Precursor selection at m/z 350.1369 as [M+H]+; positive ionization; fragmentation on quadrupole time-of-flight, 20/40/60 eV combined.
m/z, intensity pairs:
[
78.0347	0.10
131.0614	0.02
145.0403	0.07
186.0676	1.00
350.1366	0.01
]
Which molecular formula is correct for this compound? C17H15N7O2. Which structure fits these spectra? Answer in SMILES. Cc1ccc(-c2nnc(NC(=O)c3cnn(-c4ccccn4)c3C)[nH]2)o1.
